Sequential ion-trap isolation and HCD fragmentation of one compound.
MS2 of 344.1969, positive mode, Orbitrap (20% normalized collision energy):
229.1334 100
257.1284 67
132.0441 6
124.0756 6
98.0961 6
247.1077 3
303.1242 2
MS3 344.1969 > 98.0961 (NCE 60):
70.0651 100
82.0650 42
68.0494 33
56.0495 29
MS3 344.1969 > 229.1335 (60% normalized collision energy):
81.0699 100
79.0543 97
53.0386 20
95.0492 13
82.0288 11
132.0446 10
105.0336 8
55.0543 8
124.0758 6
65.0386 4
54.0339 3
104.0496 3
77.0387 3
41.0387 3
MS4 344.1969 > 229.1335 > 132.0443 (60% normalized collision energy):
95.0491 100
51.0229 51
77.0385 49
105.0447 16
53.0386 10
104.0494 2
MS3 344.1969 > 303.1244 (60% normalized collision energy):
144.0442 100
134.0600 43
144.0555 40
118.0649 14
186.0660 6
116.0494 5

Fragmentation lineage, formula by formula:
C19H26N3O3+ -(C13H14N2O3)-> C6H12N+
C19H26N3O3+ -(C5H9NO2)-> C14H17N2O+ -(C6H11N)-> C8H6NO+
Adduct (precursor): [M+H]+. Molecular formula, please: C19H25N3O3. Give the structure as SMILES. O=C(C(NC(=O)N1CCCC2CC21)c1ccccc1)N1CCOCC1.
